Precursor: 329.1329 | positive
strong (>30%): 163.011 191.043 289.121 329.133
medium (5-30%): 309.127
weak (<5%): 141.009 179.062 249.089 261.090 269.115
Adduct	[M+H]+
Neutral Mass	328.1259
Candidate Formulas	C13H15F3N6O (-1.0 ppm), C11H20N8S2 (+1.2 ppm), C18H17F5 (+1.8 ppm), C15H19ClF2N4 (-3.1 ppm), C14H20N2O7 (-4.4 ppm); 28 CHNOPSFCl formulas within 5 ppm
Formula	C13H15F3N6O
Fragments	309.127 C13H15F2N6O+, 289.121 C13H14FN6O+, 269.115 C13H13N6O+, 191.043 C7H6F3N2O+, 163.011 C5H2F3N2O+
Groups	amide, pyrazole, trifluoromethyl
Smiles	CCn1cc(C(=O)Nc2nnc(C)n2C2CC2)c(C(F)(F)F)n1
Instrument	Orbitrap ID-X
Collision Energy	stepped or merged NCE 20/30/60
